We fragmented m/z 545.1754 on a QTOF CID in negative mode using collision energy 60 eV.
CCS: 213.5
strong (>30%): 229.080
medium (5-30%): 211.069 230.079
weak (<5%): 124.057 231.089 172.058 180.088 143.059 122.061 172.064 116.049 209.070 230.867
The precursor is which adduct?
[2M-H]-
Give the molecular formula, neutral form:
C11H13F2N3O3
Which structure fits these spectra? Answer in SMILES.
Cc1c(NC(=O)CNC(N)=O)cccc1OC(F)F
Assigned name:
2-(carbamoylamino)-N-[3-(difluoromethoxy)-2-methylphenyl]acetamide
